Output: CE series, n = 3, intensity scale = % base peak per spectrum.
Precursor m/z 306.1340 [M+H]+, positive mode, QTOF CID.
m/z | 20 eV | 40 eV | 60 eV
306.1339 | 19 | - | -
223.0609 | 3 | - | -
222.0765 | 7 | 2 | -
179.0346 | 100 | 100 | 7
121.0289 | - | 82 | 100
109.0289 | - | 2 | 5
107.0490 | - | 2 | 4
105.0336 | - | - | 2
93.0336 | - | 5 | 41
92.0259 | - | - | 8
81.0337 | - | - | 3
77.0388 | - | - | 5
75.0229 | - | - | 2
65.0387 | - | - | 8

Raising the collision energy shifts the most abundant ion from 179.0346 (C9H7O4+) to 121.0289 (C7H5O2+).
Fragments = 179.0346 C9H7O4+; 121.0289 C7H5O2+; 93.0336 C6H5O+
Formula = C16H19NO5
Smiles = c1(C(=O)N2CCOCC3(CC3)C2)ccc(OCC(=O)O)cc1
